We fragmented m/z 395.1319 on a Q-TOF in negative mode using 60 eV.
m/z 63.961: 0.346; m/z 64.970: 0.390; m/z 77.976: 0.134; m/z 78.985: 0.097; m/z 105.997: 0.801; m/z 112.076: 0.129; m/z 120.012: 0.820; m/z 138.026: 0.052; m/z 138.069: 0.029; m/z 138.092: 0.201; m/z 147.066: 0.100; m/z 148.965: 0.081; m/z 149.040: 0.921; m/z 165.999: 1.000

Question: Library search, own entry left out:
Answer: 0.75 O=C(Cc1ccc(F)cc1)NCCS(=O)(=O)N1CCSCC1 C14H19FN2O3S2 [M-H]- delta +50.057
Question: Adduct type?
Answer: [M+HCOO]-
Question: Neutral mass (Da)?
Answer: 350.1334
Question: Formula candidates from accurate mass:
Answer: C14H26N2O4S2 (+0.9 ppm), C10H25F2N4O3PS (-4.6 ppm), C15H27O5PS (+5.8 ppm), C13H19N8O2P (-9.0 ppm), C15H16F2N6O2 (+9.8 ppm); 77 CHNOPSFCl formulas within 10 ppm
Question: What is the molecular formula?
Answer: C14H26N2O4S2
Question: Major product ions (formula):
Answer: 165.999 C4H8NO2S2-; 138.092 C8H12NO-; 120.012 C3H6NO2S-; 112.076 C6H10NO-; 105.997 C2H4NO2S-; 77.976 CH2O2S-; 64.970 HO2S-; 63.961 O2S-
Question: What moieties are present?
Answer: amide; sulfonamide; thioether
Question: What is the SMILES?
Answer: C1CC(C)OC1CCC(=O)NCCS(=O)(=O)N1CCSCC1
